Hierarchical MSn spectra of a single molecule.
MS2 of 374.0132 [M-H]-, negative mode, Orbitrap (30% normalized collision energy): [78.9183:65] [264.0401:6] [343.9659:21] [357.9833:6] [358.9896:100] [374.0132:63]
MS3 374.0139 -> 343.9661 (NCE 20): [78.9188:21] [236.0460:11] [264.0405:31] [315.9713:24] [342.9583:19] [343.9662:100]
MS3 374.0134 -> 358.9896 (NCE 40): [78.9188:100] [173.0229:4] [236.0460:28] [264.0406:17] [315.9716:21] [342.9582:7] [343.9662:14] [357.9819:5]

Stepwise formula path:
C16H13BrN3O3- -(C2H6)-> C14H7BrN3O3-
C16H13BrN3O3- -(CH3)-> C15H10BrN3O3-
Molecular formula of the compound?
C16H14BrN3O3
What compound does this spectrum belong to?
WHI-P154
Predicted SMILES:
COc1cc2ncnc(Nc3ccc(O)c(Br)c3)c2cc1OC
